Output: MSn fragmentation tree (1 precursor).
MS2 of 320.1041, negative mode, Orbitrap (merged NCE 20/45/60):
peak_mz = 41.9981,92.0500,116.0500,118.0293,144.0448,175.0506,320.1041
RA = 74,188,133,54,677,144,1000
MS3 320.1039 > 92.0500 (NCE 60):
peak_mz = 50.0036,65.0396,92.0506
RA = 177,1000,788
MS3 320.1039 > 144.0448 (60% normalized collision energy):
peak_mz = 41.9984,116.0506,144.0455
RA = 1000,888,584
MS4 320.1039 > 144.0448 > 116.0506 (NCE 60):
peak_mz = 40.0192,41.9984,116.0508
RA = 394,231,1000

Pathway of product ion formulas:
C18H14N3O3- -(C12H8N2O3)-> C6H6N-
C18H14N3O3- -(C9H8N2O2)-> C9H6NO- -(CO)-> C8H6N-
What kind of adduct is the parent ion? [M-H]-
From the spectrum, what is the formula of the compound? C18H15N3O3
What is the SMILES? CNC(=O)c1cccc(NC(=O)c2cc3ccccc3[nH]c2=O)c1
